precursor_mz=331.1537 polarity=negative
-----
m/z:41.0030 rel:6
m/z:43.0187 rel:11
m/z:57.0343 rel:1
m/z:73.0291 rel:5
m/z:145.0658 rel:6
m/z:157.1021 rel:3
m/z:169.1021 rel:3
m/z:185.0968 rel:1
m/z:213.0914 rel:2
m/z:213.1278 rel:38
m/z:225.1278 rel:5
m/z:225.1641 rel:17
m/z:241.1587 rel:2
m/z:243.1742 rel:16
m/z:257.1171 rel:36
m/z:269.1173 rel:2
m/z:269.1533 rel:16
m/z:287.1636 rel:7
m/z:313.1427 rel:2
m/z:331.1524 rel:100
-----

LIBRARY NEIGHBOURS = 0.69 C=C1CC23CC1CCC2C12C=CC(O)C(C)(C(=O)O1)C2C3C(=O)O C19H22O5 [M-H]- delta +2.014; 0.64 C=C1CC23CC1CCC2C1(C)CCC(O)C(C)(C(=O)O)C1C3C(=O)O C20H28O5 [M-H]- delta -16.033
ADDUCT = [M-H]-
NEUTRAL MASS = 332.1624
FORMULA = C19H24O5
CLASS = Prenol lipids / Diterpenoids
NAME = Gibberellin A4
SMILES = C=C1CC23CC1CCC2C12CCC(O)C(C)(C(=O)O1)C2C3C(=O)O
INSTRUMENT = Orbitrap ID-X, MSn scans merged into one pseudo-MS2
COLLISION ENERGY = stepped or merged NCE 20/40/45/60
